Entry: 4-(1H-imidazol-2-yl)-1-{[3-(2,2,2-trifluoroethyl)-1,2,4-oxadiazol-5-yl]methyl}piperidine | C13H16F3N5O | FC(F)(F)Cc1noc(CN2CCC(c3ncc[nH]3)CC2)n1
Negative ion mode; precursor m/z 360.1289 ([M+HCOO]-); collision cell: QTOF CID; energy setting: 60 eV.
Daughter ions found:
strong (>30%): 162.1039 [C9H12N3-] 119.0622 150.1041 [C8H12N3-]
medium (5-30%): 148.0886 [C8H10N3-] 93.0459 [C5H5N2-] 162.0986
Collision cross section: 194.8
